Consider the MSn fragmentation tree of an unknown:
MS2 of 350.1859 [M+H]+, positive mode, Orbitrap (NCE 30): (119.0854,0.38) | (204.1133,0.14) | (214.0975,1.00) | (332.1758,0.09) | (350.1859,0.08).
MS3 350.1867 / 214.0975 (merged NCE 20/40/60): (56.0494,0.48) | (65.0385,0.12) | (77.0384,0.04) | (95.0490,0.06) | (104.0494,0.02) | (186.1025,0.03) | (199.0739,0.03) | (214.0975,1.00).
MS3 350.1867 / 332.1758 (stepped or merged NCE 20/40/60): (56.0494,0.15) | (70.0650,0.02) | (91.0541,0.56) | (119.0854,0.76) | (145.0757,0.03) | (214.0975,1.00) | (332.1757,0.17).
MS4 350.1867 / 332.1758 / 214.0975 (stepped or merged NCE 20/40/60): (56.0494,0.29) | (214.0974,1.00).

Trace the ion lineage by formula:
C21H24N3O2+, minus C9H12O gives C12H12N3O+
C21H24N3O2+, minus H2O gives C21H22N3O+, minus C9H10 gives C12H12N3O+
formula	C21H23N3O2
smiles	Cc1c(NC(=O)C(C)(C)c2ccccc2)c(=O)n(-c2ccccc2)n1C
